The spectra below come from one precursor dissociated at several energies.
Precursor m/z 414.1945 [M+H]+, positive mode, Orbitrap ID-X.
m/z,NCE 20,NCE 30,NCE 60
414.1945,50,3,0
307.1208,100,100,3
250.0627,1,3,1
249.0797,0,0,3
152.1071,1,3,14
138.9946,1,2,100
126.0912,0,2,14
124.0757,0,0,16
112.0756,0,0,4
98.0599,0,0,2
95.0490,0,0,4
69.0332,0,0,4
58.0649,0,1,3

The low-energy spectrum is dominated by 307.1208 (C16H20ClN2O2+), the high-energy spectrum by 138.9946 (C7H4ClO+).
Write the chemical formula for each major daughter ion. 307.1208 C16H20ClN2O2+; 152.1071 C9H14NO+; 138.9946 C7H4ClO+; 126.0912 C7H12NO+; 124.0757 C7H10NO+. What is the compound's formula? C23H28ClN3O2. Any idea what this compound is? 1-(3-chlorobenzoyl)-N-{3-[methyl(phenyl)amino]propyl}piperidine-3-carboxamide. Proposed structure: CN(CCCNC(=O)C1CCCN(C(=O)c2cccc(Cl)c2)C1)c1ccccc1.
